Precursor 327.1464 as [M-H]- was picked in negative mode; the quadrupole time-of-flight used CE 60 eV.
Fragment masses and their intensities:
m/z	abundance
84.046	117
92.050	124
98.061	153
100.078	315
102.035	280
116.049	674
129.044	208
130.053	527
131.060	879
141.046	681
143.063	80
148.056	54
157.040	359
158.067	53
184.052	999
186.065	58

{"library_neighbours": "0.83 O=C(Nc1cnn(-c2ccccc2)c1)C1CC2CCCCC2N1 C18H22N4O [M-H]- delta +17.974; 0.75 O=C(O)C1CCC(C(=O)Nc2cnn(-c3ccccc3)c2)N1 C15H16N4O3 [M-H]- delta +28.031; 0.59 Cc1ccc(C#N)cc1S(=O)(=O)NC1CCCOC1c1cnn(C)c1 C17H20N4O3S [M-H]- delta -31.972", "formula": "C17H20N4O3", "precursor_ion": "C17H19N4O3-", "smiles": "O=C(CN1CCCCC(O)C1=O)Nc1cnn(-c2ccccc2)c1"}
